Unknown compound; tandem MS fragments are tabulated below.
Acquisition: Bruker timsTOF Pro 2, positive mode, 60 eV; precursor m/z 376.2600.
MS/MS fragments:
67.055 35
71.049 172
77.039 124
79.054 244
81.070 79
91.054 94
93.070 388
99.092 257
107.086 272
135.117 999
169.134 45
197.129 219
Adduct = [M+H]+
Neutral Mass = 375.2522
Formula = C21H33N3O3
Groups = amide; tertiary amine; piperazine
Smiles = O=C(CN1CCN(C(=O)C2CCCO2)CC1)NC12CC3CC(CC(C3)C1)C2
Name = N-(adamantan-1-yl)-2-[4-(oxolane-2-carbonyl)piperazin-1-yl]acetamide
